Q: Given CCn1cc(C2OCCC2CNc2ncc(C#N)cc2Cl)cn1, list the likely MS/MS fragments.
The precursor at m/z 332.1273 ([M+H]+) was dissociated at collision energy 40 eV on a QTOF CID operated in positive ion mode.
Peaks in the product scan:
81.044; 5
94.065; 12
109.076; 14
121.076; 15
122.097; 5
133.076; 8
136.099; 5
137.107; 17
149.108; 29
151.087; 7
151.124; 4
161.108; 7
166.017; 71
167.118; 100
179.118; 21
